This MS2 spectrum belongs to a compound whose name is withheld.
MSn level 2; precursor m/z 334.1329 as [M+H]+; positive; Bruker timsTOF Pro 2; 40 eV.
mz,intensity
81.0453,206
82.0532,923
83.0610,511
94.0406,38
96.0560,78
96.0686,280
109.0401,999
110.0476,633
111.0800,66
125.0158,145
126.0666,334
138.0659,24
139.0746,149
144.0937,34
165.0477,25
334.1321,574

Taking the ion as [M+H]+, the neutral mass is 334.1329 - 1.0073 = 333.1256 Da.
The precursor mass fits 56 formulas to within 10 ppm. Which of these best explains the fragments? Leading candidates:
C15H19N5O2S -1.0 ppm, 100%
C12H17F2N5O4 +2.3 ppm, 100%
C17H20ClN3O2 +3.7 ppm, 100%
C16H20N3O3P +4.2 ppm, 100%
C12H21Cl2N7 +6.2 ppm, 100%
Spectrum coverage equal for C17H20ClN3O2 and C12H21Cl2N7. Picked C17H20ClN3O2, +3.7 ppm, RDBE 9.
Major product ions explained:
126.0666 C5H8N3O+, loss of C12H13ClO
125.0158 C7H6Cl+, loss of C10H15N3O2; chlorobenzyl
109.0401 C5H5N2O+, loss of C12H16ClNO
96.0560 C4H6N3+, loss of C13H15ClO2
83.0610 C4H7N2+, loss of C13H14ClNO2
82.0532 C4H6N2+, loss of C13H15ClNO2
81.0453 C4H5N2+, loss of C13H16ClNO2
Substructure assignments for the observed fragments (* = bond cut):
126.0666 *NC(=O)c1cncn1C
109.0401 *C(=O)c1cncn1C
83.0610 *c1cncn1C
82.0532 *c1cncn1C
So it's Cn1cncc1C(=O)NCC1(c2ccccc2Cl)CCOCC1, which fits C17H20ClN3O2.
